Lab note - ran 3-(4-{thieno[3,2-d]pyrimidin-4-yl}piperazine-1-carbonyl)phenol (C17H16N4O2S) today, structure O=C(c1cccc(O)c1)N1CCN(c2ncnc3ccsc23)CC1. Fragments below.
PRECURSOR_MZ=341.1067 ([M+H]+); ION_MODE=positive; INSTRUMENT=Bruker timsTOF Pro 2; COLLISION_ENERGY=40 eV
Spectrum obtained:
Tall at m/z 121.0286 [C7H5O2+]	190.0867 [C11H12NO2+].
Medium at m/z 93.0337 [C6H5O+]	151.0322	178.0439 [C8H8N3S+]	221.0856 [C10H13N4S+]	341.1071 [C17H17N4O2S+].
Short at m/z 70.0656 [C4H8N+]	146.0599 [C9H8NO+]	147.0438 [C9H7O2+]	152.0280 [C6H6N3S+]	204.0595 [C10H10N3S+].
Collision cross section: 179.4
